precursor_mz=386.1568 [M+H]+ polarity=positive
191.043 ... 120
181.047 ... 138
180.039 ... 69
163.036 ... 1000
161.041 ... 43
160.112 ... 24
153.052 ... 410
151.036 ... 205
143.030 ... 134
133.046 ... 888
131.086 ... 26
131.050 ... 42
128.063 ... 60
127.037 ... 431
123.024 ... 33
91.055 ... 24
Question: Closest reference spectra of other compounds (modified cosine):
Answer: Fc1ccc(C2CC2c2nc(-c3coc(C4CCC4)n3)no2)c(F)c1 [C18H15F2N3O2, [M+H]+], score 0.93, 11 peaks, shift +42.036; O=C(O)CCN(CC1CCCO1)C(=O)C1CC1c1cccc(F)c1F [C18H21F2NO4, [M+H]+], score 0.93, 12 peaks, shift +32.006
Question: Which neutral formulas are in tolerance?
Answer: C22H21F2NO3 (+1.5 ppm), C12H22F3N7O2S (-3.3 ppm), C25H20FNO2 (+4.5 ppm), C11H23F4N3O7 (+6.0 ppm); 93 CHNOPSFCl formulas within 10 ppm
Question: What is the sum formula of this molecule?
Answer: C22H21F2NO3
Question: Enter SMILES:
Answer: Fc1cccc(C2CC2C(=O)N2CCC(C(=O)O)(c3ccccc3)CC2)c1F
Question: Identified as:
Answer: 1-[2-(2,3-difluorophenyl)cyclopropanecarbonyl]-4-phenylpiperidine-4-carboxylic acid
Question: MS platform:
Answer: Bruker timsTOF Pro 2
Question: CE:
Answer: 60 eV
Question: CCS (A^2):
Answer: 190.0
